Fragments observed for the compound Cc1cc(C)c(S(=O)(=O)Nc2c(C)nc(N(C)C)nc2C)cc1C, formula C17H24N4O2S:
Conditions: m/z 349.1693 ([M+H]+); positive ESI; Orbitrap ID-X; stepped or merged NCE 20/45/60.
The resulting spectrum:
+++, > 30 %: 166.121,349.169
++, 5–30 %: 95.060,123.079,137.095,151.098
+, ≤ 5 %: 96.068,120.068,134.071,135.079,139.110,165.113
